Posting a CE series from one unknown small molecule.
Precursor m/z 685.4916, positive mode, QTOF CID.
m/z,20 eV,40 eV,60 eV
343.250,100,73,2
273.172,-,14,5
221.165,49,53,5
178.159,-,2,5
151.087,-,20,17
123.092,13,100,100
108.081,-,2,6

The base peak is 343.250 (C20H31N4O+) when the collision energy is low and 123.092 (C7H11N2+) when it is high.
1. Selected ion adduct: [2M+H]+
2. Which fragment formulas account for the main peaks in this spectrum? 343.250 C20H31N4O+; 273.172 C15H21N4O+; 221.165 C13H21N2O+; 151.087 C8H11N2O+; 123.092 C7H11N2+
3. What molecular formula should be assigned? C20H30N4O
4. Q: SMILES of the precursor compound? c1ccc(NC(C)C(C)C)c(C)c1C(=O)NC(C)(C)c1cnn(C)c1
